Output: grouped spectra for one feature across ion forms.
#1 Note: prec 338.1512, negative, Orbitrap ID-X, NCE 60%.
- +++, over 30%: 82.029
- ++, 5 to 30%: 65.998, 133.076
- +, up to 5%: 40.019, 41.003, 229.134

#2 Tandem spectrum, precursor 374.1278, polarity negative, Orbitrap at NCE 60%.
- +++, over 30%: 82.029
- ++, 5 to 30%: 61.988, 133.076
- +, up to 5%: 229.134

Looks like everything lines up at 339.1585 from 338.1512 as [M-H]-, 339.1584 from 374.1278 as [M+Cl]- neutral.
{"formula": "C19H21N3O3", "fragments": "from the [M+Cl]- precursor, 229.134 C14H17N2O-; 82.029 C4H4NO-", "smiles": "O=C(Nc1ccc2c(c1)N(C(=O)C1CCCC1)CC2)c1cnoc1C"}
